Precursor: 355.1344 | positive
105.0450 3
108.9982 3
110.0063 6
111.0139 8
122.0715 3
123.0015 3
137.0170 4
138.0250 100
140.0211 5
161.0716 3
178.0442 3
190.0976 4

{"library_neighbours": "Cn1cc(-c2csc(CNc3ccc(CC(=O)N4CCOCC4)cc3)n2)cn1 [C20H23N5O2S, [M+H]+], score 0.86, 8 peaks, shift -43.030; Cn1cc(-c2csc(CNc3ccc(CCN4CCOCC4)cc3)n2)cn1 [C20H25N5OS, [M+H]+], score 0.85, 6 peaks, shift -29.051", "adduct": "[M+H]+", "formula": "C17H18N6OS", "fragments": "190.0976 C10H12N3O+, 161.0716 C9H9N2O+, 122.0715 C6H8N3+", "smiles": "Cn1cc(-c2csc(CNc3ccc(N4CCCC4=O)cn3)n2)cn1", "instrument": "Bruker timsTOF Pro 2", "collision_energy": "60 eV", "ccs": "185.4"}
